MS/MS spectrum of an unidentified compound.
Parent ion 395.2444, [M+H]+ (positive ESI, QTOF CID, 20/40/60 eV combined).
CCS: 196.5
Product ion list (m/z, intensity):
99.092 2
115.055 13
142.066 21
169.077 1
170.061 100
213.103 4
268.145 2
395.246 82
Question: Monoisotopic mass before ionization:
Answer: 394.2369
Question: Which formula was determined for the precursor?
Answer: C23H31N4O2+
Question: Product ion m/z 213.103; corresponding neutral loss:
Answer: C10H18N2O
Question: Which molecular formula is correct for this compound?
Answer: C23H30N4O2
Question: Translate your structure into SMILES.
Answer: C1CN(CC(=O)NC2CCCCC2)CCN1C(=O)c1cccc2ccc(C)nc12
